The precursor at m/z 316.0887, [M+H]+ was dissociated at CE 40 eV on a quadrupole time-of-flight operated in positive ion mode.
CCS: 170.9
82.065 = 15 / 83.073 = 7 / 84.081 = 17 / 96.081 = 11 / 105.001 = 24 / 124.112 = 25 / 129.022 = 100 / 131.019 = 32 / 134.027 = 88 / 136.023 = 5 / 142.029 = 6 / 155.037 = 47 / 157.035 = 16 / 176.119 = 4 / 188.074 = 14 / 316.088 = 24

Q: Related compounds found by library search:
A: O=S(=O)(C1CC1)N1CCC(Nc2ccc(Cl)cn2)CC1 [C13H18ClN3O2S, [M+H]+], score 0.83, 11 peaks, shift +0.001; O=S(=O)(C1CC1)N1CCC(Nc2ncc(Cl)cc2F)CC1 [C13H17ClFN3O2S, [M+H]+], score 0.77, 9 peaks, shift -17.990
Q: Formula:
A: C13H18ClN3O2S
Q: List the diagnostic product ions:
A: 84.081 = tetrahydropyridinium (piperidine type)
Q: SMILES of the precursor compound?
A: C1CN(S(=O)(=O)C2CC2)CCC1Nc1ccncc1Cl
